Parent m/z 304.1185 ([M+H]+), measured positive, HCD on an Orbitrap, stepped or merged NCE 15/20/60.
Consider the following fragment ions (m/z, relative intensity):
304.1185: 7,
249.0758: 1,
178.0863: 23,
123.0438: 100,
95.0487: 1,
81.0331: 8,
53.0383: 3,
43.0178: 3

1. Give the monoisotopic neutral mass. 303.1107
2. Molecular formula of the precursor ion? C16H18NO5+
3. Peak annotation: 178.0863 C10H12NO2+, 123.0438 C7H7O2+, 81.0331 C5H5O+, 43.0178 C2H3O+
4. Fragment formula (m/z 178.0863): C10H12NO2+
5. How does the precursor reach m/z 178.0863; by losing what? C6H6O3
6. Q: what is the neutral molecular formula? C16H17NO5
7. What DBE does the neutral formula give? 9
8. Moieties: amide; furan
9. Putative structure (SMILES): Cc1cc(C(=O)N2CC(Oc3cc(C)oc(=O)c3)C2)c(C)o1
